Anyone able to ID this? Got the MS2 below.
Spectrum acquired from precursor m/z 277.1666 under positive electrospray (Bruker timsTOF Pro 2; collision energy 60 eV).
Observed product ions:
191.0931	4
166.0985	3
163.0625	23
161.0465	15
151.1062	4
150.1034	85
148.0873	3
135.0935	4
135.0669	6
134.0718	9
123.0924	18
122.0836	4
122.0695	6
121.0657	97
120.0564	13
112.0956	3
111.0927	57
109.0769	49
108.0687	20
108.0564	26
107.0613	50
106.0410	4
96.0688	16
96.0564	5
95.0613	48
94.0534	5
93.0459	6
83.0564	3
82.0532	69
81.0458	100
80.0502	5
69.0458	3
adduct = [M+H]+
formula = C14H20N4O2
groups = imidazole
smiles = n1oc(C2CCOCC2)nc1Cn1ccnc1CCC
